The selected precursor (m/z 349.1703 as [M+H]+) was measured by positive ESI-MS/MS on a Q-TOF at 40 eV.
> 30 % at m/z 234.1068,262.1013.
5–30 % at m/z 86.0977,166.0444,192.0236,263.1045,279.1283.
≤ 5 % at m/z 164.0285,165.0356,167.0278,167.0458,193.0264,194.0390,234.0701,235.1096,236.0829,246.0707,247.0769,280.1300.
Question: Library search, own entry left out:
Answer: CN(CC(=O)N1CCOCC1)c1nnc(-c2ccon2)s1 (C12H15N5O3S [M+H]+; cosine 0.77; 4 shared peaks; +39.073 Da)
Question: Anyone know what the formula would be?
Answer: C17H24N4O2S
Question: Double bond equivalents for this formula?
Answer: 8
Question: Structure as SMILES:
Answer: c1cc2nc(NC(=O)CCC)sc2cc1NC(=O)C(C)(N)CCC
Question: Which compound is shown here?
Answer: 2-amino-N-(2-butanamido-1,3-benzothiazol-6-yl)-2-methylpentanamide
